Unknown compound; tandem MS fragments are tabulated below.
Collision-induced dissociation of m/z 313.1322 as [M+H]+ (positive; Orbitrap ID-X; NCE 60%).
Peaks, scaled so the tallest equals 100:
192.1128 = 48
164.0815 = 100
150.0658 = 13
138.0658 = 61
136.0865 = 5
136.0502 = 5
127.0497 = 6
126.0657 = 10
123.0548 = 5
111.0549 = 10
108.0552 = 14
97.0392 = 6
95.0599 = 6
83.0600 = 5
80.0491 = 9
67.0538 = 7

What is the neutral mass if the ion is [M+H]+? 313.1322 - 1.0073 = 312.1249 Da.
5 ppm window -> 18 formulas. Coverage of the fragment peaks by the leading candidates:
C13H20N4O3S -2.2 ppm, 100%
C11H14F2N8O -3.0 ppm, 98%
C13H17FN4O4 +4.9 ppm, 100%
The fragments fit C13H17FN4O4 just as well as C13H20N4O3S, but the true formula is C13H20N4O3S (-2.2 ppm, RDBE 6).
Main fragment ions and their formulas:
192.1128 C10H14N3O+, loss of C3H7NO2S
164.0815 C8H10N3O+, loss of C5H11NO2S
150.0658 C7H8N3O+, loss of C6H13NO2S
138.0658 C6H8N3O+, loss of C7H13NO2S
126.0657 C5H8N3O+, loss of C8H13NO2S
111.0549 C5H7N2O+, loss of C8H14N2O2S
108.0552 C5H6N3+, loss of C8H15NO3S
Fragment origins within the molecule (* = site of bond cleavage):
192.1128 *C1CCCN(c2nccnc2OC)C1
126.0657 *N(*)c1nccnc1OC
111.0549 *c1nccnc1OC
What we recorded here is N-[1-(3-methoxypyrazin-2-yl)piperidin-3-yl]cyclopropanesulfonamide, with formula C13H20N4O3S and SMILES COc1nccnc1N1CCCC(NS(=O)(=O)C2CC2)C1.
